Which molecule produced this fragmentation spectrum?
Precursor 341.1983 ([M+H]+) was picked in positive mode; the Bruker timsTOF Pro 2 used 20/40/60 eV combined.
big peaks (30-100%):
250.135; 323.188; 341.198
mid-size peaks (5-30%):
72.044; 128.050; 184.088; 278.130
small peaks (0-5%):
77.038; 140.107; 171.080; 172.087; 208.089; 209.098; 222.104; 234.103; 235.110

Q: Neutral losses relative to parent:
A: H2O (water) to 323.188
Q: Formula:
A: C19H24N4O2
Q: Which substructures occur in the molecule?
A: amide, alcohol, aniline nitrogen, benzene ring, piperidine
Q: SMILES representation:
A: CN(C)C(=O)CC1(O)CCCN(c2cnc(-c3ccccc3)cn2)C1
